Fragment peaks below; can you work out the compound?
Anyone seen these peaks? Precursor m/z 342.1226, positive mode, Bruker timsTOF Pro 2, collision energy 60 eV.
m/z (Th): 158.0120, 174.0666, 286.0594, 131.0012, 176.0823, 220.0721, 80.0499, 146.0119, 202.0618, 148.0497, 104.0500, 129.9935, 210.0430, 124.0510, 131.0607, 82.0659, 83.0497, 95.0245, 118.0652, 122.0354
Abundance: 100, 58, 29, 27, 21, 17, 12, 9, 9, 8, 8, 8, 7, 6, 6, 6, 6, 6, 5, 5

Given [M+H]+, one obtains M = 342.1226 - 1.0073 = 341.1153 Da.
Formula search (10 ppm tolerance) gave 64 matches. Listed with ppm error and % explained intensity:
C16H16ClN7 -0.7 ppm, 93%
C15H20ClN3O4 +3.2 ppm, 98%
C21H15N3O2 -3.2 ppm, 93%
C14H20N3O5P +3.7 ppm, 100%
C13H16FN5O5 +5.2 ppm, 100%
Fragment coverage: C15H20ClN3O4 equals C14H20N3O5P. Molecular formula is C15H20ClN3O4 (+3.2 ppm, RDBE 7).
The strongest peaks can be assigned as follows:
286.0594 C11H13ClN3O4+, loss of butene (C4H8)
220.0721 C10H10N3O3+, loss of C5H11ClO
202.0618 C10H8N3O2+, loss of C5H13ClO2
176.0823 C9H10N3O+, loss of C6H11ClO3
174.0666 C9H8N3O+, loss of C6H13ClO3
158.0120 C5H5ClN3O+, loss of C10H16O3
146.0119 C4H5ClN3O+, loss of C11H16O3
131.0012 C4H4ClN2O+, loss of C11H17NO3
80.0499 C5H6N+, loss of C10H15ClN2O4
Fragment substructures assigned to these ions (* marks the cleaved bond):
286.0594 *OC(=O)C12COCC1CN(c1cn[nH]c(=O)c1Cl)C2
202.0618 *c1c(N2CC3COCC3(*)C2)cn[nH]c1=O
146.0119 *N(*)c1cn[nH]c(=O)c1Cl
131.0012 *c1cn[nH]c(=O)c1Cl
Identified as CC(C)(C)OC(=O)C12COCC1CN(c1cn[nH]c(=O)c1Cl)C2 (molecular formula C15H20ClN3O4).
